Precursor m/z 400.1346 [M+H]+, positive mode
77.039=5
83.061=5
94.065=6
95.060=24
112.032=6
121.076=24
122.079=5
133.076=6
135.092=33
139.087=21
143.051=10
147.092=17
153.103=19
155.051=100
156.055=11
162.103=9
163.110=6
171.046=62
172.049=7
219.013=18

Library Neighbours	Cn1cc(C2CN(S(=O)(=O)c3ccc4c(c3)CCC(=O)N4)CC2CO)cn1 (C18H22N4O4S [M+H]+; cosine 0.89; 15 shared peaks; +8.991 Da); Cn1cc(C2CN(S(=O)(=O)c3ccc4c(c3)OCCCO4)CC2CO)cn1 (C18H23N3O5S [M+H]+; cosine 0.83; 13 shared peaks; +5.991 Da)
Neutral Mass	399.1264
Candidate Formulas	C18H24ClFN3O2P (-1.4 ppm), C17H22FN3O5S (+2.3 ppm), C14H21ClF3N5O3 (-3.0 ppm), C16H25F3NO3PS (+7.1 ppm); 146 CHNOPSFCl formulas within 10 ppm
Formula	C17H22FN3O5S
Fragments	155.051 C8H8FO2+, 139.087 C7H11N2O+, 135.092 C8H11N2+, 121.076 C7H9N2+, 95.060 C5H7N2+
Diagnostic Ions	77.039 = phenyl
Smiles	COc1cc(F)c(S(=O)(=O)N2CC(CO)C(c3cnn(C)c3)C2)cc1OC
Instrument	Bruker timsTOF Pro 2
Collision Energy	40 eV
Ccs	196.8
